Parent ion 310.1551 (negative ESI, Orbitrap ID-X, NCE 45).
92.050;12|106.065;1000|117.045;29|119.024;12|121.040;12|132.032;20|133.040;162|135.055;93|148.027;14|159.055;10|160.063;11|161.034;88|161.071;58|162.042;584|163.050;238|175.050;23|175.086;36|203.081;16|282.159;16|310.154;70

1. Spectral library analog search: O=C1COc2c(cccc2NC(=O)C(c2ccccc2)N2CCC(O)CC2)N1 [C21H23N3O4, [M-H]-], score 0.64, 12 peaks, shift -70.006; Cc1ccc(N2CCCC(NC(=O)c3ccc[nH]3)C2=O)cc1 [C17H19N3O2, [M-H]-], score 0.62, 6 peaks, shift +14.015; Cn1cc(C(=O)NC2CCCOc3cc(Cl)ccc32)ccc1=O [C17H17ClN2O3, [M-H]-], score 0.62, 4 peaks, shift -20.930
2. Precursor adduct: [M-H]-
3. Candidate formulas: C13H21F4N3O (+1.0 ppm), C18H21N3O2 (-3.2 ppm), C11H26FN5S2 (+3.2 ppm); 13 CHNOPSFCl formulas within 5 ppm
4. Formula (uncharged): C18H21N3O2
5. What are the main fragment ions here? 175.086 C10H11N2O-, 163.050 C8H7N2O2-, 162.042 C8H6N2O2-, 161.071 C9H9N2O-, 161.034 C8H5N2O2-, 135.055 C7H7N2O-, 133.040 C7H5N2O-, 106.065 C7H8N-
6. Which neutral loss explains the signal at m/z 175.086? C8H9NO
7. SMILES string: CN(CCCNc1cccc2c1NC(=O)CO2)c1ccccc1
